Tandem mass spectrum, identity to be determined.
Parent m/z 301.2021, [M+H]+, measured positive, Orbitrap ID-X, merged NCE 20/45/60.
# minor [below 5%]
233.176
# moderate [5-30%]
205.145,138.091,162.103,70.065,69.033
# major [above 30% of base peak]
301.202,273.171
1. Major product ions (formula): 273.171 C15H21N4O+; 205.145 C11H17N4+; 162.103 C9H12N3+; 138.091 C8H12NO+; 70.065 C4H8N+; 69.033 C4H5O+
2. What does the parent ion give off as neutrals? C2H4 (ethylene) to 273.171
3. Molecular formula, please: C17H24N4O
4. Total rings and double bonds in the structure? 8
5. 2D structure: Cc1nc(C2CCC2)cc(N2CCN(C(=O)C3CC3)CC2)n1
